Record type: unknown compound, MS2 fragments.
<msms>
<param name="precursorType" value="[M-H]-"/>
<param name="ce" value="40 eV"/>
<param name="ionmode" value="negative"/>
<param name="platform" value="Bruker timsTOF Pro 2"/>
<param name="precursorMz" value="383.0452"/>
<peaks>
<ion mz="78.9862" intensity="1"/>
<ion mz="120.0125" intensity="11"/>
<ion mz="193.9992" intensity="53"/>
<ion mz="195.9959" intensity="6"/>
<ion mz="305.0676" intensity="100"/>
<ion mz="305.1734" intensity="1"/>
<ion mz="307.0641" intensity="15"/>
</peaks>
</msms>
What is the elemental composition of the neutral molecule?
C14H16ClF3N2O3S
Compound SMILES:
CS(=O)(=O)N1CCCC(C(=O)Nc2ccc(Cl)c(C(F)(F)F)c2)C1
Title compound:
N-[4-chloro-3-(trifluoromethyl)phenyl]-1-methanesulfonylpiperidine-3-carboxamide
